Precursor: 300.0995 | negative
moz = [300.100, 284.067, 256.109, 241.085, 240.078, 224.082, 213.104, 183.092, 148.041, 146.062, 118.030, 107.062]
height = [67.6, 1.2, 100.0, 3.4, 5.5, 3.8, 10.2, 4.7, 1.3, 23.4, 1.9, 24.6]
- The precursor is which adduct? [M-H]-
- Uncharged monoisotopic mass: 301.1063
- Which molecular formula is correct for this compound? C15H15N3O4
- Precursor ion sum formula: C15H14N3O4-
- Peak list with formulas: 256.109 C14H14N3O2-; 240.078 C13H10N3O2-; 224.082 C13H10N3O-; 107.062 C6H7N2-
- Ring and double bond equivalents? 10
- Moieties: carboxylic acid, amide, methoxy, benzene ring, pyrazole
- Structure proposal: C1CC1c1cc(C(=O)Nc2ccc(C(=O)O)c(OC)c2)n[nH]1
- MS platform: Bruker timsTOF Pro 2
- CE: 20 eV
- Collision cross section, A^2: 175.2
